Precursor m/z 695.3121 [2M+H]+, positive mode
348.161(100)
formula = C22H21NO3
fragments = 348.161 C22H22NO3+
instrument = Bruker timsTOF Pro 2
collision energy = 20 eV
ccs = 249.5
